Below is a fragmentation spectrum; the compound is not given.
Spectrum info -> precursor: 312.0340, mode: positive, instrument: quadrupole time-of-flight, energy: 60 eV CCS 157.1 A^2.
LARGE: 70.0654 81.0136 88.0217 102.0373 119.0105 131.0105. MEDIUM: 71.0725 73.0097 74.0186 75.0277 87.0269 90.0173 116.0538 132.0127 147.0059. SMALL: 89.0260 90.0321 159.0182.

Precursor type [M+H]+; M(neutral) = 312.0340 - 1.0073 = 311.0267 Da.
Accurate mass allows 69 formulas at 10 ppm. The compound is C11H12F3NO2S2 (+1.8 ppm, 5 rings plus double bonds).
Explained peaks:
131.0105 C6H2F3+, loss of C5H11NO2S2
102.0373 C4H8NS+, loss of C7H5F3O2S
88.0217 C3H6NS+, loss of C8H7F3O2S
73.0097 C3H5S+, loss of C8H8F3NO2S
70.0654 C4H8N+, loss of C7H5F3O2S2
Which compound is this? 2-methyl-4-(2,4,5-trifluorobenzenesulfonyl)thiomorpholine, C11H12F3NO2S2, SMILES C1(C)CN(S(=O)(=O)c2cc(F)c(F)cc2F)CCS1.
